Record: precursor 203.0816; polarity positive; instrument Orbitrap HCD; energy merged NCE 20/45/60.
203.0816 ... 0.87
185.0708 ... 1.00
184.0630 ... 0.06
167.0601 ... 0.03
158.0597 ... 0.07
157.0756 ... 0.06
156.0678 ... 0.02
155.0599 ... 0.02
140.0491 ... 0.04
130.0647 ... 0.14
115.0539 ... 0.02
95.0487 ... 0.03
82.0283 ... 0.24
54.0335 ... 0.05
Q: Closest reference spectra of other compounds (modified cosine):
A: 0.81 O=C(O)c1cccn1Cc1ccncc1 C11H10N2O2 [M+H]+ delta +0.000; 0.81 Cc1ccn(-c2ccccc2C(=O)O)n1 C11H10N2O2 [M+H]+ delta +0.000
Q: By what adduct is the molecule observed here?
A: [M+H]+
Q: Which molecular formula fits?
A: C11H10N2O2
Q: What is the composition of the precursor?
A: C11H11N2O2+
Q: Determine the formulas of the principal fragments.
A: 185.0708 C11H9N2O+, 184.0630 C11H8N2O+, 167.0601 C11H7N2+, 158.0597 C10H8NO+, 157.0756 C10H9N2+
Q: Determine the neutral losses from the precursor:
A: H2O (water) to 185.0708, H4O2 (two waters) to 167.0601
Q: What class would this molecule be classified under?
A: Organoheterocyclic compounds > Diazanaphthalenes > Benzodiazines
Q: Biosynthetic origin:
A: Alkaloids; Anthranilic acid alkaloids
Q: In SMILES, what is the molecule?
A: O=c1c2ccccc2nc2n1CCC2O
Q: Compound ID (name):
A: Vasicinone
Q: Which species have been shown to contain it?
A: Justicia adhatoda, Peganum harmala, Peganum nigellastrum, Nitraria sibirica, among others
